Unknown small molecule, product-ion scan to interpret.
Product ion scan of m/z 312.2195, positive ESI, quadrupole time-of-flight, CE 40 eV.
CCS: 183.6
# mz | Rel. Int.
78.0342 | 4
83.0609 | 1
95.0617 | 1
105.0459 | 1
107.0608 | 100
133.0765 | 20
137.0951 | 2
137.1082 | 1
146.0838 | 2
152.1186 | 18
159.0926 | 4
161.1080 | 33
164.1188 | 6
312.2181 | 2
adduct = [M+H]+
neutral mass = 311.2110
fragments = 164.1188 C9H14N3+; 161.1080 C10H13N2+; 152.1186 C8H14N3+; 133.0765 C8H9N2+; 107.0608 C6H7N2+
formula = C18H25N5
rdbe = 9
groups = aniline nitrogen; pyridine; piperidine; pyrimidine
smiles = Cc1cc(NC2CCN(c3ccccn3)CC2)nc(C(C)C)n1
name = 6-methyl-2-(propan-2-yl)-N-[1-(pyridin-2-yl)piperidin-4-yl]pyrimidin-4-amine
